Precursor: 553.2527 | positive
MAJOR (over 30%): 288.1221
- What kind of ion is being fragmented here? [2M+Na]+
- Formula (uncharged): C14H19NO4
- Instrument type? Bruker timsTOF Pro 2
- CE: 60 eV
- Collision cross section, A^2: 282.4
